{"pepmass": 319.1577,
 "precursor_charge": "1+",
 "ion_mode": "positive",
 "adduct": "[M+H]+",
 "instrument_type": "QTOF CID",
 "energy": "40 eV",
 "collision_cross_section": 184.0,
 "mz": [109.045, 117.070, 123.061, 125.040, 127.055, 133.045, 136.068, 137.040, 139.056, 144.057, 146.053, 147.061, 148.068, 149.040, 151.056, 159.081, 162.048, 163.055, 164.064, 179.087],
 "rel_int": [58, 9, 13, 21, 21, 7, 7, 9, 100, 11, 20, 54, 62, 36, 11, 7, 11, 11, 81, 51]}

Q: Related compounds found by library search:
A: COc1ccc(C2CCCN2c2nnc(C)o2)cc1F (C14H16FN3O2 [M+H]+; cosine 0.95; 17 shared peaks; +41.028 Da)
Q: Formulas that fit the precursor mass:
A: C8H21ClF2N8O (+2.9 ppm), C16H19FN4O2 (+3.8 ppm), C13H23ClF4N2 (+5.8 ppm), C14H27N2O2PS (-8.4 ppm); 36 CHNOPSFCl formulas within 10 ppm
Q: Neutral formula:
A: C16H19FN4O2
Q: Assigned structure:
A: c1(C(=O)NC2CC(c3ccc(OC)c(F)c3)C2)cn(CC)nn1
Q: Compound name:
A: 1-ethyl-N-[(1r,3r)-3-(3-fluoro-4-methoxyphenyl)cyclobutyl]-1H-1,2,3-triazole-4-carboxamide
